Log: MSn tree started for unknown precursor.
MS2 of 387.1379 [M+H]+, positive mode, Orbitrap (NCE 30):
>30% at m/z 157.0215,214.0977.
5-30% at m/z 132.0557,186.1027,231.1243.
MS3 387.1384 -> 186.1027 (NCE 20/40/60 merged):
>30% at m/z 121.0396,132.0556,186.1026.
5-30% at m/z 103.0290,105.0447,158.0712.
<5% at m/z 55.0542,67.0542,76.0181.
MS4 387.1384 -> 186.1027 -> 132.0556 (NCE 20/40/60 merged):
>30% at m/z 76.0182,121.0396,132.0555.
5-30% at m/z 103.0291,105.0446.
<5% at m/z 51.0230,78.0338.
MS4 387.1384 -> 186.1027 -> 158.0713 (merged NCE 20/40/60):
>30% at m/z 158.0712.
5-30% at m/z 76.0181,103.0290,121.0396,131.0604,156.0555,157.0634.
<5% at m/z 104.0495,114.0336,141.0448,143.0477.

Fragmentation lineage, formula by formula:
C20H21ClFN4O+ -(C9H9ClFNO)-> C11H12N3+ -(C4H6)-> C7H6N3+
C20H21ClFN4O+ -(C9H9ClFNO)-> C11H12N3+ -(C2H4)-> C9H8N3+
{"formula": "C20H20ClFN4O", "smiles": "CC(NC(=O)C1CCN(c2ccc(C#N)cn2)CC1)c1ccc(Cl)c(F)c1"}
